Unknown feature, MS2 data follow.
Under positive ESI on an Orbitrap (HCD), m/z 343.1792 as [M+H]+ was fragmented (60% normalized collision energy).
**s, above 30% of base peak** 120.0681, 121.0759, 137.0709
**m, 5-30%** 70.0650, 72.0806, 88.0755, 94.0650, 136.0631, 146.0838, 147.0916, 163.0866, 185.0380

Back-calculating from [M+H]+, 343.1792 - 1.0073 yields a neutral mass of 342.1719 Da.
Accurate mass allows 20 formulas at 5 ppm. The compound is C15H26N4O3S (-1.9 ppm, 5 rings plus double bonds).
Annotated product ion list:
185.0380 C7H9N2O2S+, loss of C8H18N2O
163.0866 C9H11N2O+, loss of C6H16N2O2S
121.0759 C7H9N2+, loss of C8H18N2O3S
120.0681 C7H8N2+, loss of C8H19N2O3S
94.0650 C6H8N+, loss of C9H19N3O3S
88.0755 C4H10NO+, loss of C11H17N3O2S
70.0650 C4H8N+, loss of C11H19N3O3S
Fragmentation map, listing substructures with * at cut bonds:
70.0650 *N(CC)CC
Hence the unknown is c1(S(=O)(=O)N(CC)CC)ccc(N2CCN(CCO)CC2)nc1, corresponding to C15H26N4O3S.
